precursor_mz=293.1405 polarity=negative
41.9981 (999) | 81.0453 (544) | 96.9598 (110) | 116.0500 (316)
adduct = [M-H]-
candidate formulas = C9H19F5N4O (-0.4 ppm), C17H18N4O (-1.0 ppm), C9H22N6O3S (+1.2 ppm), C12H18F4N4 (+3.5 ppm), C10H15FN10 (+4.3 ppm); 12 CHNOPSFCl formulas within 5 ppm
formula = C17H18N4O
smiles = O=C(Cn1ccc2ccccc21)NC1CCn2ccnc2C1
instrument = Orbitrap ID-X
collision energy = NCE 60
